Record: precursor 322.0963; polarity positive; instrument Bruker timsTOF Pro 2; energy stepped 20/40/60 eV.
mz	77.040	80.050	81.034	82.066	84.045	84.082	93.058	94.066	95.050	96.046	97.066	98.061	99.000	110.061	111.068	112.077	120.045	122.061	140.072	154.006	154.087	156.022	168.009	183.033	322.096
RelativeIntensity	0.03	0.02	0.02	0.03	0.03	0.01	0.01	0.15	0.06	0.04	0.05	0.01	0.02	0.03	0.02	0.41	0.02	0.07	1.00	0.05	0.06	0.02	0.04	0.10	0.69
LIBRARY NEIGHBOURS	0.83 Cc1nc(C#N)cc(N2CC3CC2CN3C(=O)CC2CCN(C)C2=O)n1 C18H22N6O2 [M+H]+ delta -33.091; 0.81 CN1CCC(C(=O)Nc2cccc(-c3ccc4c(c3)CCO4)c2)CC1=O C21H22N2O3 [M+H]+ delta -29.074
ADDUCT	[M+H]+
CANDIDATE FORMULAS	C12H23Cl2F2NS (-1.9 ppm), C7H18Cl2FN7O2 (+2.2 ppm), C15H16ClN3O3 (+3.1 ppm), C10H22ClFNO5P (-5.6 ppm), C15H19Cl2F2N (+8.6 ppm); 66 CHNOPSFCl formulas within 10 ppm
FORMULA	C15H16ClN3O3
DIAGNOSTIC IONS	77.040 = phenyl
SMILES	COc1c(Cl)cccc1-c1noc(CCC2CCC(=O)N2)n1
